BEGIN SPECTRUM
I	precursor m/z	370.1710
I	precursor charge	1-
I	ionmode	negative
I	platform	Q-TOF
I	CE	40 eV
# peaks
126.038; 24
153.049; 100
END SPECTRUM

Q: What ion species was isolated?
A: [M-H]-
Q: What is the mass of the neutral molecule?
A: 371.1780
Q: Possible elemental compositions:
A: C11H27ClFN9S (0.0 ppm), C19H25N5OS (+0.8 ppm), C17H32Cl2FNO2 (-3.1 ppm), C13H27F2N5O3S (-5.4 ppm), C11H26FN7O4S (+8.6 ppm); 55 CHNOPSFCl formulas within 10 ppm
Q: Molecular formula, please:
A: C19H25N5OS
Q: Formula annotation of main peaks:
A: 153.049 C7H9N2S-, 126.038 C6H8NS-
Q: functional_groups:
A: urea, pyridine, thiazole
Q: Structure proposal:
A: O=C(Nc1nc2c(s1)CCCC2)NC1CCC(Nc2ccccn2)CC1
Q: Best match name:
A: 1-[(1r,4r)-4-[(pyridin-2-yl)amino]cyclohexyl]-3-(4,5,6,7-tetrahydro-1,3-benzothiazol-2-yl)urea
